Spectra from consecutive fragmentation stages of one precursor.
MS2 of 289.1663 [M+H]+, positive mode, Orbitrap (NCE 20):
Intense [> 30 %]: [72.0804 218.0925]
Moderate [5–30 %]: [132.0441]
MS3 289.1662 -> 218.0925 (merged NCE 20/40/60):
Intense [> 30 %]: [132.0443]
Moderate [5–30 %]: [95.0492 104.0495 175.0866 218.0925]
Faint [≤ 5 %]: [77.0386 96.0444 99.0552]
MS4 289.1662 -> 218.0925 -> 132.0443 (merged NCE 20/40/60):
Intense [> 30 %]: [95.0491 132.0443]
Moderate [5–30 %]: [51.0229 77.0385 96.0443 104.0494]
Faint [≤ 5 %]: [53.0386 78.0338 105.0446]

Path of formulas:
C15H21N4O2+ -(C4H9N)-> C11H12N3O2+ -(C3H6N2O)-> C8H6NO+
- Molecular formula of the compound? C15H20N4O2
- Molecular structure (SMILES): N1(Cc2ccccc2NC(=O)N2CCCC2)CCNC1=O
